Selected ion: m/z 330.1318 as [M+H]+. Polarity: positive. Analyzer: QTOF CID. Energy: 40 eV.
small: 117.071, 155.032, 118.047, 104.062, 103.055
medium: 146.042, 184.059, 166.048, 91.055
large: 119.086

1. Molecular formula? C16H18F3NO3
2. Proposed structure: Cc1ccc(C)c(CC(=O)N2CCC(C(=O)O)(C(F)(F)F)C2)c1
